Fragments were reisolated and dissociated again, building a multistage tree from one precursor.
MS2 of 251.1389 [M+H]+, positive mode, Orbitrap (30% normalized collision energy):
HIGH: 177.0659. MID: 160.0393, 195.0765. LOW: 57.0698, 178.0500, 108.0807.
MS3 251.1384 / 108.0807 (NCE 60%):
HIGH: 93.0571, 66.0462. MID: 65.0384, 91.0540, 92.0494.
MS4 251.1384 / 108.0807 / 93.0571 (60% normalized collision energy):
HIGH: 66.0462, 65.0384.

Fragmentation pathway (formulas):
C13H19N2O3+, minus C6H9NO3 gives C7H10N+, minus CH3 gives C6H7N+
MolecularFormula: C13H18N2O3
Canonical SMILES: c1c(C(=O)O)ccc(C)c1NC(=O)NC(C)(C)C
